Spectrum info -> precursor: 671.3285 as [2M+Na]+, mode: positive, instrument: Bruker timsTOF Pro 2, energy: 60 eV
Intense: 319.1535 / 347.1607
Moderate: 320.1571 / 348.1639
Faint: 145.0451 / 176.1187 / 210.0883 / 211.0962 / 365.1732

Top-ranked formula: C17H20N6O. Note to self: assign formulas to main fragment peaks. 211.0962 C10H12N4Na+; 210.0883 C12H13NNaO+. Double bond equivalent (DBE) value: 11. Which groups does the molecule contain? amide, nitrile, benzene ring. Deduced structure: N#CCCCn1nnc(C2(NC(=O)c3ccccc3)CCCC2)n1.
